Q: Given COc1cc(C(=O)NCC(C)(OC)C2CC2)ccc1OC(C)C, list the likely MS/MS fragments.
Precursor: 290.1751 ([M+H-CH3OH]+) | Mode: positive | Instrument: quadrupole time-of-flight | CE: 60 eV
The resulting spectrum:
++ (5-30%): m/z 136.0167 95.0500 [C6H7O+] 93.0344 [C6H5O+] 80.0265 [C5H4O+] 77.0395 [C6H5+]
+++ (>30%): m/z 151.0410 123.0453 [C7H7O2+] 108.0217 [C6H4O2+]
